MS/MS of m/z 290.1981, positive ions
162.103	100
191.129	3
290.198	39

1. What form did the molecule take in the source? [M+H]+
2. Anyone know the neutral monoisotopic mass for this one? 289.1903
3. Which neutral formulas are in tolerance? C15H23N5O (+1.9 ppm), C15H31NS2 (+3.6 ppm), C13H28N3O2P (-3.8 ppm), C10H23F4N5 (+6.4 ppm), C14H27NO5 (+6.6 ppm); 8 CHNOPSFCl formulas within 10 ppm
4. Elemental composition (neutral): C15H23N5O
5. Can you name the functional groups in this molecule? amide, secondary amine, pyrrolidine
6. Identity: N-(cyclopropylmethyl)-2-({[1-(pyridazin-3-yl)pyrrolidin-2-yl]methyl}amino)acetamide
7. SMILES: C(NCC(=O)NCC1CC1)C1CCCN1c1cccnn1
8. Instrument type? Bruker timsTOF Pro 2
9. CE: 20 eV
10. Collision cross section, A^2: 170.9
